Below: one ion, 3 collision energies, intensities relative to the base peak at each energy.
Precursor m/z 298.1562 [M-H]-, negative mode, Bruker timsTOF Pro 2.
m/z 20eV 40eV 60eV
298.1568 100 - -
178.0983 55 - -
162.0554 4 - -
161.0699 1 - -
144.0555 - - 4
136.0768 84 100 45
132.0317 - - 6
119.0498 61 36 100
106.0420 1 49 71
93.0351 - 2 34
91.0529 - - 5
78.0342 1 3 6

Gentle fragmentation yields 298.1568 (C17H20N3O2-) as the main ion, while stronger fragmentation makes 119.0498 (C8H7O-) the main ion.
formula: C17H21N3O2
smiles: CCC(NC(=O)NCCc1ccc(O)cc1)c1ccncc1
